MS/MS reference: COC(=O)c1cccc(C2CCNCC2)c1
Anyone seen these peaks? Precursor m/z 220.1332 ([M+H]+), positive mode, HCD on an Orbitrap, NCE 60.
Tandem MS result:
42.034;0.09 "C2H4N+", 55.054;0.22 "C4H7+", 56.049;1.00 "C3H6N+", 67.054;0.04 "C5H7+", 82.065;0.02 "C5H8N+", 84.080;0.19 "C5H10N+", 91.054;0.25 "C7H7+", 105.070;0.06 "C8H9+", 115.054;0.05 "C9H7+", 116.062;0.02 "C9H8+", 117.069;0.07 "C9H9+", 119.049;0.07 "C8H7O+", 128.062;0.07 "C10H8+", 129.070;0.08 "C10H9+", 131.049;0.02 "C9H7O+", 143.085;0.03 "C11H11+", 145.065;0.02 "C10H9O+", 149.059;0.11 "C9H9O2+", 188.107;0.07 "C12H14NO+", 220.133;0.03 "C13H18NO2+"
